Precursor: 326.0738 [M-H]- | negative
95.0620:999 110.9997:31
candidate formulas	C14H18ClN3O2S (+0.8 ppm), C10H16F2N3O5P (+4.6 ppm), C9H18N3O8P (-6.3 ppm), C11H19Cl2F4NO (+9.5 ppm); 71 CHNOPSFCl formulas within 10 ppm
formula	C14H18ClN3O2S
fragments	110.9997 C6H4Cl-, 95.0620 C5H7N2-
name	4-chloro-N-[2-(3,5-dimethyl-1H-pyrazol-1-yl)-1-methylethyl]benzenesulfonamide
smiles	Cc1cc(C)n(CC(C)NS(=O)(=O)c2ccc(Cl)cc2)n1
instrument	Bruker timsTOF Pro 2
collision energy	60 eV
ccs	173.1
